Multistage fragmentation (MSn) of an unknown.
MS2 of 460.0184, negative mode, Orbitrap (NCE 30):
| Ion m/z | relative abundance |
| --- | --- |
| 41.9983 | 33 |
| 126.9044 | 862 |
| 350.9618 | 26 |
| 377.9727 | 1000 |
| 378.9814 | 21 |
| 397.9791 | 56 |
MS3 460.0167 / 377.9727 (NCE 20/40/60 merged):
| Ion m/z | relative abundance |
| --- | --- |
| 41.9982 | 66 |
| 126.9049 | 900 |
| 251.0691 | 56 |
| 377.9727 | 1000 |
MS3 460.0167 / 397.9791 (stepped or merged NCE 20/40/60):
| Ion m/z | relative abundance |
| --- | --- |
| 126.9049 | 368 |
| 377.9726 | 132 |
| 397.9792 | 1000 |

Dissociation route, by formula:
C16H16FIN3O4-, minus C2H7FO2 gives C14H9IN3O2-
C16H16FIN3O4-, minus C2H6O2 gives C14H10FIN3O2-
1. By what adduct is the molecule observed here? [M-H]-
2. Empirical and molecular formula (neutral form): C16H17FIN3O4
3. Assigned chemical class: Pyridines and derivatives / Pyridinecarboxylic acids and derivatives
4. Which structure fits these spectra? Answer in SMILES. Cc1cc(C(=O)NOCCO)c(Nc2ccc(I)cc2F)n(C)c1=O
